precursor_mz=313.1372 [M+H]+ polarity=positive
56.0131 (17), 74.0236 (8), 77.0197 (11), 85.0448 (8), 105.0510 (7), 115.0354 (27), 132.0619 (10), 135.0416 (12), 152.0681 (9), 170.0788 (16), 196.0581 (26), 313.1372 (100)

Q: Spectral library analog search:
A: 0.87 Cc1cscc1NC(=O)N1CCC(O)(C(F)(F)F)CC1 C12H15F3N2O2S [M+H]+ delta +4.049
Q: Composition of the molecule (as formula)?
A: C12H19F3N2O4
Q: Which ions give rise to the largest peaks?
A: 196.0581 C7H9F3NO2+, 170.0788 C6H11F3NO+, 152.0681 C6H9F3N+, 135.0416 C6H6F3+, 132.0619 C6H8F2N+, 115.0354 C6H5F2+, 77.0197 C3H3F2+, 56.0131 C2H2NO+
Q: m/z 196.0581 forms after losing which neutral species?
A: C5H11NO2
Q: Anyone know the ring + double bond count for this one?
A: 3
Q: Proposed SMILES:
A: O=C(NCC1COCCO1)N1CCC(O)(C(F)(F)F)CC1
Q: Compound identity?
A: N-[(1,4-dioxan-2-yl)methyl]-4-hydroxy-4-(trifluoromethyl)piperidine-1-carboxamide
Q: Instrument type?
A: Orbitrap ID-X
Q: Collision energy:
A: merged NCE 15/20/45/60
